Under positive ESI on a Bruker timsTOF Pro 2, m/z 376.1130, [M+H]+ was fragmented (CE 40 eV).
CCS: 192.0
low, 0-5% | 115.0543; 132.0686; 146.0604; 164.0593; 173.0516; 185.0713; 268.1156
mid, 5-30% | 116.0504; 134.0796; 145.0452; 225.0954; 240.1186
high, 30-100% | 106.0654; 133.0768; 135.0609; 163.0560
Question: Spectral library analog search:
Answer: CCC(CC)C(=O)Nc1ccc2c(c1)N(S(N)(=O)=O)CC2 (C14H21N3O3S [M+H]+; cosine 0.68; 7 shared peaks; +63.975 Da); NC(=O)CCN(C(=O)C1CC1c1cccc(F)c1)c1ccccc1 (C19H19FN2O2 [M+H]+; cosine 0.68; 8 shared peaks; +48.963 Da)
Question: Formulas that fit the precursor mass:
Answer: C12H17F4N3O6 (+1.0 ppm), C18H18FN3O3S (+1.2 ppm), C23H15F2NO2 (-3.6 ppm), C17H21Cl2F2N3 (-6.2 ppm), C15H19ClF5NO2 (+8.7 ppm); 118 CHNOPSFCl formulas within 10 ppm
Question: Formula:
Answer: C18H18FN3O3S
Question: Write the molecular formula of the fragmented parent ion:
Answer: C18H19FN3O3S+
Question: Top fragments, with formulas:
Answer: 163.0560 C10H8FO+, 135.0609 C9H8F+, 106.0654 C7H8N+
Question: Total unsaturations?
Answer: 11
Question: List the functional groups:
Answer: amide; aniline nitrogen; sulfonamide; benzene ring; aryl fluoride
Question: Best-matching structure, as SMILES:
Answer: NS(=O)(=O)N1CCc2ccc(NC(=O)C3CC3c3ccccc3F)cc21
